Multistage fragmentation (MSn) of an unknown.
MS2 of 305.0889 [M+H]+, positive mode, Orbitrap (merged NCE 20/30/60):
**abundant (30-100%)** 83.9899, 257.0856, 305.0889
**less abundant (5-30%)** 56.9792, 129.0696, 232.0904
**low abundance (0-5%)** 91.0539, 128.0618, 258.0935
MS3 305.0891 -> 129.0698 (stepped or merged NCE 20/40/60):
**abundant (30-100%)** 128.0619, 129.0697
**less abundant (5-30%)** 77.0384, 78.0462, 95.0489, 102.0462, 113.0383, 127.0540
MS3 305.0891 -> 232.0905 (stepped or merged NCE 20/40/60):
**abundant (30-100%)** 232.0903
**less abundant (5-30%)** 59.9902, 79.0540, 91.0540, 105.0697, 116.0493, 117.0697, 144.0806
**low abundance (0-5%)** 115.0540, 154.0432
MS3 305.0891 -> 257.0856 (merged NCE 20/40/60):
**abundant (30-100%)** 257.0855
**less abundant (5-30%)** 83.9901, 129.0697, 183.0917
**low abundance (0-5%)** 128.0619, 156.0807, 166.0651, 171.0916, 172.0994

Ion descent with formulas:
C14H17N4S2+ -(CH4S)-> C13H13N4S+
formula	C14H16N4S2
smiles	S(C)Cc1nnc2sc(CCCc3ccccc3)nn12
